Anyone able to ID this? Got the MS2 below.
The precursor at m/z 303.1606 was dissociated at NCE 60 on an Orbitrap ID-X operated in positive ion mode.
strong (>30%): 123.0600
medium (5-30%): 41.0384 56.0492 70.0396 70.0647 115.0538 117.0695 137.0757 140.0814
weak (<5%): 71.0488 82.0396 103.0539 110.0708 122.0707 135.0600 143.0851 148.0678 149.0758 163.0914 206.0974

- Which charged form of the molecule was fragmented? [M+H]+
- Neutral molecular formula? C16H19FN4O
- Report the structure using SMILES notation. Cc1cc(CCC(=O)N2CC(Cn3ccnn3)C2)ccc1F
